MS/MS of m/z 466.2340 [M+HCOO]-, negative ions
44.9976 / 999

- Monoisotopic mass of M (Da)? 421.2365
- Anyone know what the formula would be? C25H31N3O3
- Which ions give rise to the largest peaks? 44.9976 CHO2-
- Propose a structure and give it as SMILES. CC(C)(C)OC(=O)N1CCC(C(CO)n2c(-c3ccccc3)nc3ccccc32)CC1
- Instrument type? Orbitrap ID-X
- Energy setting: NCE 20%
